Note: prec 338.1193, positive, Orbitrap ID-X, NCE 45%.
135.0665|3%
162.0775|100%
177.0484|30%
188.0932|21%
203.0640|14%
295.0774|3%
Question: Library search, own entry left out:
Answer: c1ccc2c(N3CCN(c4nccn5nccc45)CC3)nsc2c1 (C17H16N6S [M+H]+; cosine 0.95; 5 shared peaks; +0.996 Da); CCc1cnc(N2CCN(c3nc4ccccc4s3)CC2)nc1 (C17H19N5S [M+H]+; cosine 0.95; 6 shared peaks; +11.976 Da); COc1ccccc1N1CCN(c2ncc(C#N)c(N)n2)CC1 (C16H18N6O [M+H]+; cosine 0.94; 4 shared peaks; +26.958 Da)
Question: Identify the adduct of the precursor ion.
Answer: [M+H]+
Question: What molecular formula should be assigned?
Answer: C16H15N7S
Question: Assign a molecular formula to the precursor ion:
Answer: C16H16N7S+
Question: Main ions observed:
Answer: 203.0640 C11H11N2S+, 188.0932 C9H10N5+, 177.0484 C9H9N2S+, 162.0775 C7H8N5+
Question: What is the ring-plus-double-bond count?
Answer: 13
Question: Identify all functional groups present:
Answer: benzene ring, piperazine, imidazole, thiazole, pyrimidine
Question: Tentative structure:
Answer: c1ccc2sc(N3CCN(c4ncnc5nc[nH]c45)CC3)nc2c1
